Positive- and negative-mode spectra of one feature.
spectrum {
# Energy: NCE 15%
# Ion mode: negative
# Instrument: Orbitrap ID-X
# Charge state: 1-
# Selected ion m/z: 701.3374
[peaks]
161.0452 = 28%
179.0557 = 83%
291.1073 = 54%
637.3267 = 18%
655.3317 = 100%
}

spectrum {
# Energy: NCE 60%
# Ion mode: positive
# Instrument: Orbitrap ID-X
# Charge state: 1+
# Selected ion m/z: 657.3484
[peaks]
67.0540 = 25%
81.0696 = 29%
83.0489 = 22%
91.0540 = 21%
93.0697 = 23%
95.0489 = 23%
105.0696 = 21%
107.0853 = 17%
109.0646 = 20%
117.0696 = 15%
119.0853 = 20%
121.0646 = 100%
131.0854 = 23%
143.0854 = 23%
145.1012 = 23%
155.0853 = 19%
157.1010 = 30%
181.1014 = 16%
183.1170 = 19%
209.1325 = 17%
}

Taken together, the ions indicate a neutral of 656.3392 from 701.3374 as [M+HCOO]-; 656.3411 from 657.3484 as [M+H]+.
formula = C33H52O13
fragments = from the [M+H]+ precursor, 157.1010 C12H13+; 131.0854 C10H11+; 121.0646 C8H9O+; 81.0696 C6H9+; 67.0540 C5H7+
smiles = CC12C(=CCC3C4CC(O)C(C(C)(O)C(=O)C5CC5(CO)COC5OC(CO)C(O)C(O)C5O)C4(C)CC(O)C31)CC(O)CC2O
